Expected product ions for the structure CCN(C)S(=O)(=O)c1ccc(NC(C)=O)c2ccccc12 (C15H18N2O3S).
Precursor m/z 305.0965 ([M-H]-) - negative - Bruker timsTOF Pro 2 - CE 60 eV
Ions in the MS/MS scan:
128.0506/0.167
140.0497/0.022 C10H6N-
141.0586/0.220
156.0443/0.029
165.0579/0.103
168.0457/1.000 C11H6NO-
183.0697/0.189 C12H9NO-
184.0411/0.312
Collision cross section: 170.2
